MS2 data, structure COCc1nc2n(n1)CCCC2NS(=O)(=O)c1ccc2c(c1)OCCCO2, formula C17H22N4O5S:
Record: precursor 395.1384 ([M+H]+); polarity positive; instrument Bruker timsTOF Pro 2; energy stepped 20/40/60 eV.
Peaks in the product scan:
strong (>30%): 395.1393 136.0877 166.0982
medium (5-30%): 363.1119 150.0909 151.0980 134.0720 230.0927 149.0605 107.0136 91.0548
weak (<5%): 149.0829 299.1495 68.0499 82.0401 213.0221 83.0482
CCS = 194.4
